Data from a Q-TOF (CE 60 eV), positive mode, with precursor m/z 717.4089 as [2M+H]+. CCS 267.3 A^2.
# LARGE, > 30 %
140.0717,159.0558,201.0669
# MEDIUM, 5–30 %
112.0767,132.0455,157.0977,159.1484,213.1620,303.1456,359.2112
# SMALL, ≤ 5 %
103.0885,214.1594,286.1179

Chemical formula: C19H26N4O3
Which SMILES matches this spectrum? CCN(CC(=O)NC(C)(C)C)C(=O)CCn1ncc(=O)c2ccccc21
Which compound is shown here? N-[(tert-butylcarbamoyl)methyl]-N-ethyl-3-(4-oxo-1,4-dihydrocinnolin-1-yl)propanamide
